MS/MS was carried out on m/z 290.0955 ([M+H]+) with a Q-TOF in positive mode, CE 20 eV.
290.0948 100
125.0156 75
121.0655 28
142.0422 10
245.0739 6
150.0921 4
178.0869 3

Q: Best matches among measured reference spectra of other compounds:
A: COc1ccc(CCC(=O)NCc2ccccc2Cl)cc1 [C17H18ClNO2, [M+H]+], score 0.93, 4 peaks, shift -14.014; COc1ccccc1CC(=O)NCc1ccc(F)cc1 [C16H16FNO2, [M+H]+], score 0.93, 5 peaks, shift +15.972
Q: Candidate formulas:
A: C11H19ClF3NS (+1.2 ppm), C9H16ClN7S (+2.0 ppm), C16H16ClNO2 (+4.4 ppm), C9H10F3N7O (-5.8 ppm), C13H20ClNO2S (-7.3 ppm); 41 CHNOPSFCl formulas within 10 ppm
Q: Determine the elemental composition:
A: C16H16ClNO2
Q: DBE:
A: 9
Q: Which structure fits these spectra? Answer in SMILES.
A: COc1ccc(CC(=O)NCc2cccc(Cl)c2)cc1
